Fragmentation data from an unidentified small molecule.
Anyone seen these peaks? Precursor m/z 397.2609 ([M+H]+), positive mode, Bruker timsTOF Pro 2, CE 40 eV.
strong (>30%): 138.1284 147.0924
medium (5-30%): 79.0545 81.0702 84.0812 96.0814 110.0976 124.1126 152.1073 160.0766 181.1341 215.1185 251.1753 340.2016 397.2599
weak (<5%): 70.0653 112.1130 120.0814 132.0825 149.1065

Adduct [M+H]+ -> M = 397.2609 - 1.0073 = 396.2536 Da
Mass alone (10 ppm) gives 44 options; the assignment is C23H32N4O2, error +2.8 ppm, RDBE 10.
My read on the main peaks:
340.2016 C20H26N3O2+, loss of C3H7N
251.1753 C14H23N2O2+, loss of C9H10N2
215.1185 C13H15N2O+, loss of C10H18N2O
181.1341 C10H17N2O+, loss of C13H16N2O
147.0924 C9H11N2+, loss of C14H22N2O2
138.1284 C9H16N+, loss of C14H17N3O2
124.1126 C8H14N+, loss of C15H19N3O2
84.0812 C5H10N+, loss of C18H23N3O2; tetrahydropyridinium (piperidine type)
81.0702 C6H9+, loss of C17H24N4O2
We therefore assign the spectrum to O=C(NCC1CCCCN1C1CC1)C1CCC(=O)N(C2CC2)C1c1ccncc1, a compound of formula C23H32N4O2.
